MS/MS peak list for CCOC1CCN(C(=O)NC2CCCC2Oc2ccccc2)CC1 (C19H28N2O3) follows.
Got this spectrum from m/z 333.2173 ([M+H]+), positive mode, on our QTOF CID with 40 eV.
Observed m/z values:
82.0665 3 C5H8N+
84.0817 100 C5H10N+
100.0403 8
110.0611 2 C6H8NO+
112.1130 17 C7H14N+
128.0714 60 C6H10NO2+
130.1233 9 C7H16NO+
156.1027 5 C8H14NO2+
Collision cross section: 186.4
